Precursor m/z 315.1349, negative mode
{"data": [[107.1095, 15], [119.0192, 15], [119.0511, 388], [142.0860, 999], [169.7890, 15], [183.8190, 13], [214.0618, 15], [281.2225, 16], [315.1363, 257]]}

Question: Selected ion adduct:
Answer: [M-H]-
Question: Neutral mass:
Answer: 316.1423
Question: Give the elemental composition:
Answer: C17H20N2O4
Question: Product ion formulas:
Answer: 142.0860 C7H12NO2-, 119.0511 C8H7O-
Question: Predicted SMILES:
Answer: O=C(CN1Cc2ccccc2C1=O)NC1CCC(C(=O)O)CC1
Question: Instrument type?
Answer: Bruker timsTOF Pro 2
Question: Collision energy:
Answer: 40 eV
Question: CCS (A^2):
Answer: 188.3
